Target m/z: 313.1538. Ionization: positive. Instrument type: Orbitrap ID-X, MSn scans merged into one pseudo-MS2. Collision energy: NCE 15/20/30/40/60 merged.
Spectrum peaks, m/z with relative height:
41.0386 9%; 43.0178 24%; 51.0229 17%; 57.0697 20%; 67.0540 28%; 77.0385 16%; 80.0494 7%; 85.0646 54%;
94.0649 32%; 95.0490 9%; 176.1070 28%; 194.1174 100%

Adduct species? [M+H]+. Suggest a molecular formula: C18H20N2O3. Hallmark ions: 77.0385 = phenyl, 57.0697 = butyl cation. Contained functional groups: urea, benzene ring. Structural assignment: O=C(Nc1ccccc1)Nc1ccccc1OCC1CCCO1.
